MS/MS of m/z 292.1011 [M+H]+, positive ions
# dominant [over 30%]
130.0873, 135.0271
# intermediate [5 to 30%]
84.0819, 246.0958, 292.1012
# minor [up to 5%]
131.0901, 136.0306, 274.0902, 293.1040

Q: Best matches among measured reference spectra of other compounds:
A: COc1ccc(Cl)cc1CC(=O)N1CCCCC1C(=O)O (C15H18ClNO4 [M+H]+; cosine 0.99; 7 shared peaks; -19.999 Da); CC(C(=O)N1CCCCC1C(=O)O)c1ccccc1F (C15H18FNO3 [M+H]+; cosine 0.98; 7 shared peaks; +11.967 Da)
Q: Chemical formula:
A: C15H17NO3S
Q: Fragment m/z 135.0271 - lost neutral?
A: C7H11NO3
Q: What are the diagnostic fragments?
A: 84.0819 = tetrahydropyridinium (piperidine type)
Q: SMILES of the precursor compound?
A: O=C(O)C1CCCCN1C(=O)C1CSc2ccccc21
Q: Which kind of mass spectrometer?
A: Bruker timsTOF Pro 2
Q: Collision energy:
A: 20 eV
